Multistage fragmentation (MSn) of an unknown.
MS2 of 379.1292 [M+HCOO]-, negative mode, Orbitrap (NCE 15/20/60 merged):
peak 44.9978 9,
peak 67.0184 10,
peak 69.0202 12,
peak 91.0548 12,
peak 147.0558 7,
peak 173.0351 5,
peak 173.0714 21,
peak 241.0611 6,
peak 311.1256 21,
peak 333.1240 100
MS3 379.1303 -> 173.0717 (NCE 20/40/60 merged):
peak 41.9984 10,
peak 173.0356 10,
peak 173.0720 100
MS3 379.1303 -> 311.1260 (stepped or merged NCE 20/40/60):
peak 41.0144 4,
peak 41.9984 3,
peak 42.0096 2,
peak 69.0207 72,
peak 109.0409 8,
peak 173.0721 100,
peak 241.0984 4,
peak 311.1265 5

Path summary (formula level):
C21H19N2O5- -(C11H10O4)-> C10H9N2O-
formula	C20H18N2O3
smiles	Cc1ccc(NC(=O)c2ccco2)cc1NC(=O)Cc1ccccc1
